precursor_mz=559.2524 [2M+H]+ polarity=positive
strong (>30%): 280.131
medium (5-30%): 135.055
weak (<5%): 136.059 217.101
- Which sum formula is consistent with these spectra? C13H17N3O4
- Proposed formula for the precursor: C26H35N6O8+
- So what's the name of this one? 2-[4-(2,4-dimethylpyrimidine-5-carbonyl)morpholin-3-yl]acetic acid
- Suggested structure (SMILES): Cc1ncc(C(=O)N2CCOCC2CC(=O)O)c(C)n1
- Instrument: Bruker timsTOF Pro 2
- Collision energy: 40 eV
- CCS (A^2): 220.8
